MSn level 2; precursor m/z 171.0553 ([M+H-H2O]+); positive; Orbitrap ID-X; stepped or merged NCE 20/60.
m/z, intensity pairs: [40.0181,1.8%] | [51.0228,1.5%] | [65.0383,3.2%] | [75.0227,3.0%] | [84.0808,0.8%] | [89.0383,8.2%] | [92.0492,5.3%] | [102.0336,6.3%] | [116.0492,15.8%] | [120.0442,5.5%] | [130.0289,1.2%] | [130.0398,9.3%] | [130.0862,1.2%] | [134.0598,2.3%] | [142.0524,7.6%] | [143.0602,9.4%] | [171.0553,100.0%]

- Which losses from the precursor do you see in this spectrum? CO (carbon monoxide) to 143.0602
- Which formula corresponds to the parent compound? C10H8N2O2
- Output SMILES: O=C(O)c1ccccc1-c1ncc[nH]1
- What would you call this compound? 2-(1H-imidazol-2-yl)benzoic acid
